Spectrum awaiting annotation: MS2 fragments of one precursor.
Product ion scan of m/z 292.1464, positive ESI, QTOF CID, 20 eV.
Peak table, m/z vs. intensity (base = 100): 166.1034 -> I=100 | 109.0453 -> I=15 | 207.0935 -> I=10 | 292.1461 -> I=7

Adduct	[M+H]+
Formula	C15H18FN3O2
Groups	amide; tertiary amine; benzene ring; aryl fluoride
Smiles	n1oc(NC(=O)C(C)N(C)Cc2ccccc2F)cc1C
